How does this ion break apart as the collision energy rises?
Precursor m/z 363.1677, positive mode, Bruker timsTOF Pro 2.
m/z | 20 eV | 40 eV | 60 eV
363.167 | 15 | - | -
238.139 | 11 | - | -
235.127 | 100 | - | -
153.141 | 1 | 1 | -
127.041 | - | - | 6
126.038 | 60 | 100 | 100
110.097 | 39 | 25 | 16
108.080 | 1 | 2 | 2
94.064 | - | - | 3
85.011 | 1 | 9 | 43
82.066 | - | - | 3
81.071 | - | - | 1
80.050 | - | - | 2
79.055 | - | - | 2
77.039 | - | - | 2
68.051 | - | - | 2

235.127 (C13H19N2S+) is most intense at low collision energy but is overtaken by 126.038 (C6H8NS+) at high collision energy.
Adduct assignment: [M+H]+. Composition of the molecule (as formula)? C18H26N4S2. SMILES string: Cc1nc(C)c(CN2CCC3(CC2)CC3N(C)Cc2nccs2)s1.
